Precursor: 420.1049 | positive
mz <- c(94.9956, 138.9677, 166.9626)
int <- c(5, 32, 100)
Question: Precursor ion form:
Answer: [M+H]+
Question: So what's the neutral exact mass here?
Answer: 419.0973
Question: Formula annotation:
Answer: C19H21N3O4S2
Question: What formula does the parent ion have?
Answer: C19H22N3O4S2+
Question: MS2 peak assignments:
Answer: 166.9626 C7H3OS2+; 138.9677 C6H3S2+
Question: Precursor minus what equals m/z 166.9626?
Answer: C12H19N3O3
Question: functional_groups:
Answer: amide, imide, pyrrolidine, thiophene
Question: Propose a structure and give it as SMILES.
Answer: CN(C(=O)c1cc2sccc2s1)C1CCN(C(=O)CCN2C(=O)CCC2=O)C1
Question: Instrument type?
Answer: Bruker timsTOF Pro 2
Question: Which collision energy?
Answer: 60 eV
Question: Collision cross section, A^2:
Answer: 198.2
